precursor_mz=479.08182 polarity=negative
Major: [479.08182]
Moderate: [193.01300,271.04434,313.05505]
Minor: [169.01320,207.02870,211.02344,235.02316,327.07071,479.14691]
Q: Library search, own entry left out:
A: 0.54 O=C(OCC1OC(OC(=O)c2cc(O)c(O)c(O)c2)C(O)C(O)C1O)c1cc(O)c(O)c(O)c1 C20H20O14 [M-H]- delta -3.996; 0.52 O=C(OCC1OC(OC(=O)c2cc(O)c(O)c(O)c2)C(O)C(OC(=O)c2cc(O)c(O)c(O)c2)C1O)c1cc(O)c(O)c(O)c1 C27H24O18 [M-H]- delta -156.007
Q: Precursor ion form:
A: [M-H]-
Q: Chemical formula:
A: C21H20O13
Q: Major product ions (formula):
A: 313.05505 C13H13O9-, 271.04434 C11H11O8-, 193.01300 C9H5O5-
Q: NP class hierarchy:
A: Shikimates and Phenylpropanoids; Coumarins
Q: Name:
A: 11-o-Galloylbergenin
Q: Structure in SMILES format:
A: COc1c(O)cc2c(c1O)C1OC(COC(=O)c3cc(O)c(O)c(O)c3)C(O)C(O)C1OC2=O
Q: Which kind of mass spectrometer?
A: Orbitrap ID-X
Q: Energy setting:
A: NCE 20
